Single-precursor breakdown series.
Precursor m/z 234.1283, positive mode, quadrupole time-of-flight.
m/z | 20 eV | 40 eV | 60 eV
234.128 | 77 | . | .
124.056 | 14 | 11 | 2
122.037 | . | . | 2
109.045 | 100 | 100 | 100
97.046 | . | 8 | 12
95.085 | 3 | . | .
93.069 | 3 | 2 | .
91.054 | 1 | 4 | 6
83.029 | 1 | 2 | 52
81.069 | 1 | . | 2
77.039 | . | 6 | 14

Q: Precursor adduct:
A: [M+H-NH3]+
Q: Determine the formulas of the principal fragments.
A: 124.056 C7H7FN+; 109.045 C7H6F+; 97.046 C6H6F+
Q: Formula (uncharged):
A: C14H19FN2O
Q: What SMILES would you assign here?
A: NC(=O)C1CCCCC1NCc1ccccc1F
Q: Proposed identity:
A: 2-{[(2-fluorophenyl)methyl]amino}cyclohexane-1-carboxamide
